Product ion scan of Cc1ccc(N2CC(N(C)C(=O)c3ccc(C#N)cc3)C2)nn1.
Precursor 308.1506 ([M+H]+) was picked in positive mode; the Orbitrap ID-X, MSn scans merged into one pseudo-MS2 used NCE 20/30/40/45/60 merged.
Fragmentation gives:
53.0385 (4), 66.0337 (6), 75.0229 (4), 80.0493 (6), 93.0446 (9), 95.0602 (4), 107.0602 (4), 116.0493 (5), 121.0759 (7), 122.0711 (9), 130.0287 (13), 130.0398 (5), 133.0633 (3), 143.0603 (9), 148.0868 (77), 308.1507 (100)
